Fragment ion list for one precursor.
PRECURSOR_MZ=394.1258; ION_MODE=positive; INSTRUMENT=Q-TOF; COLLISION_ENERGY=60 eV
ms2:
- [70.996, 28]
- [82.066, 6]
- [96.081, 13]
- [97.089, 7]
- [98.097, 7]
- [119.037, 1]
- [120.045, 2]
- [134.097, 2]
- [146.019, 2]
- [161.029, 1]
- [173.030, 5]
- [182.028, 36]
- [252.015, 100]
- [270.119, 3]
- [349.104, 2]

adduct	[M+H]+
neutral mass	393.1181
fragments	252.015 C11H10NO2S2+; 98.097 C6H12N+; 97.089 C6H11N+; 96.081 C6H10N+; 82.066 C5H8N+
formula	C18H23N3O3S2
groups	amide, tertiary amine, benzene ring, piperidine, thiazole
smiles	CC1(C(N)=O)CCCCN1Cc1csc(-c2ccc(S(C)(=O)=O)cc2)n1
